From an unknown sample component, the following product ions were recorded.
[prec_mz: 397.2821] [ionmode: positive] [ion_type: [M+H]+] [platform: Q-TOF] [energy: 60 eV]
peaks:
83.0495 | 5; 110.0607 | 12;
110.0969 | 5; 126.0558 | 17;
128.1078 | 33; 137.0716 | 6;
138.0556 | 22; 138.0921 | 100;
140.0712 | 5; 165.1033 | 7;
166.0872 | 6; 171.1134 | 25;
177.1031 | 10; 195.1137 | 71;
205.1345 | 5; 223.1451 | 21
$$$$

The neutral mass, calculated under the [M+H]+ assumption, is 397.2821 - 1.0073 = 396.2748 Da.
Formula: C20H36N4O4, +2.9 ppm, RDBE 5 (one of 33 candidates at 10 ppm).
Fragment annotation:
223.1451 C12H19N2O2+, loss of C8H18N2O2
195.1137 C10H15N2O2+, loss of C10H22N2O2
171.1134 C8H15N2O2+, loss of C12H22N2O2
138.0921 C8H12NO+, loss of C12H25N3O3
138.0556 C7H8NO2+, loss of C13H29N3O2
128.1078 C7H14NO+, loss of C13H23N3O3
126.0558 C6H8NO2+, loss of C14H29N3O2
The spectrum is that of N'1,N1-bis[2-(morpholin-4-yl)propyl]cyclobutane-1,1-dicarboxamide, C20H36N4O4, SMILES CC(CNC(=O)C1(C(=O)NCC(C)N2CCOCC2)CCC1)N1CCOCC1.
The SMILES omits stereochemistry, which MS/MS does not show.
